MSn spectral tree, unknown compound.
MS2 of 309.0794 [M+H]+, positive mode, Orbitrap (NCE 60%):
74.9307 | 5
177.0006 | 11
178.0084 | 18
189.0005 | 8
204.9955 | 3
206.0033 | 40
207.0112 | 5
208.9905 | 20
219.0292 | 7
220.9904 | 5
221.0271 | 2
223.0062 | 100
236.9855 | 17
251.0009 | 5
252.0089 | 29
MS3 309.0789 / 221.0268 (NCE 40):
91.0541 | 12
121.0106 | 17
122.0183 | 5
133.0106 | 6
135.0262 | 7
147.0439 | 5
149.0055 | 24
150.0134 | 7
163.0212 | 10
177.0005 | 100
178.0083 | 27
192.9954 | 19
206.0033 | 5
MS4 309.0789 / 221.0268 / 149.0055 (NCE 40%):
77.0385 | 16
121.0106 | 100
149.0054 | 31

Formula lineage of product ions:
C15H17O5S+, minus C4H8O2 gives C11H9O3S+
1. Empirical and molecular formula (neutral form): C15H16O5S
2. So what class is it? Isothiochromenes
3. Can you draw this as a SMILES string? COc1ccc2cc(C(=O)OC(C)C)sc(=O)c2c1OC
